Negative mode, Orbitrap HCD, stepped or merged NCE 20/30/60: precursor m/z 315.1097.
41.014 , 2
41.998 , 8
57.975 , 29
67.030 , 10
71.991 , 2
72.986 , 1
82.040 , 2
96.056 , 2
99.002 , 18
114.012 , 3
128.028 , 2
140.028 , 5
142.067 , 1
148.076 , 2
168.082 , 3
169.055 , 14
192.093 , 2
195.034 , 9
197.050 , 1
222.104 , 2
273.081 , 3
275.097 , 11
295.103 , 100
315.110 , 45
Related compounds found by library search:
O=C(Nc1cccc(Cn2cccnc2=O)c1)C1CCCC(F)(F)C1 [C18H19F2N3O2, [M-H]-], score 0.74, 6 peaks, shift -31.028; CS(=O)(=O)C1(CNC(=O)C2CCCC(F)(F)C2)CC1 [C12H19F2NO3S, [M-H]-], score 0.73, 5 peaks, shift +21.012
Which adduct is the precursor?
[M-H]-
Which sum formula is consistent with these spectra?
C13H18F2N4OS
Main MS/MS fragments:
295.103 C13H16FN4OS-; 169.055 C6H9N4S-; 99.002 C3H3N2S-
Key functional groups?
amide
Output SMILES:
Cc1nnc(N2CC(NC(=O)C3CCC(F)(F)CC3)C2)s1
